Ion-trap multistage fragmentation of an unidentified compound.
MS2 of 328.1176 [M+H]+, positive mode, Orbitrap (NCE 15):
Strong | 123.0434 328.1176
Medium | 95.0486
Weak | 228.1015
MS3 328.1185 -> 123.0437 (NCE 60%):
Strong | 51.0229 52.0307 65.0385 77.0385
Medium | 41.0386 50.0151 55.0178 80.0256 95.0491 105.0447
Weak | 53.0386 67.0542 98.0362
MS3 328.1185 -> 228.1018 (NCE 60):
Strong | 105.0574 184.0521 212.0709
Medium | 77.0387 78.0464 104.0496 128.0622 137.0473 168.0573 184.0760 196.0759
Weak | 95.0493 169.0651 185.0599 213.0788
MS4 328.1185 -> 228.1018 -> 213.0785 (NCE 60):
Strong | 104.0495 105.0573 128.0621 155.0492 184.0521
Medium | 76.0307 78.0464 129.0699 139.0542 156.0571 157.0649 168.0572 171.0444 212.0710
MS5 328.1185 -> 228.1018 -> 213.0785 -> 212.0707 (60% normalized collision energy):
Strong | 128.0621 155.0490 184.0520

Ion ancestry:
C18H18NO5+ -(C11H11NO3)-> C7H7O2+
C18H18NO5+ -(C4H4O3)-> C14H14NO2+ -(CH3)-> C13H11NO2+ -(H)-> C13H10NO2+
Question: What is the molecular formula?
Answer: C18H17NO5
Question: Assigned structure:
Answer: COc1ccccc1Oc1ccc(N2CC(C(=O)O)CC2=O)cc1
